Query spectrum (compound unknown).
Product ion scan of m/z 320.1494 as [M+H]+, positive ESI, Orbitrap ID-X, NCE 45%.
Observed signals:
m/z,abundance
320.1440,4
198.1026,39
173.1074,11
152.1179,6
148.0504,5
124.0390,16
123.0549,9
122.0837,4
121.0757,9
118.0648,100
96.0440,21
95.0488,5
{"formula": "C18H17N5O", "smiles": "Cc1nn(-c2ccccc2)c(C)c1C=NNC(=O)c1ccccn1"}
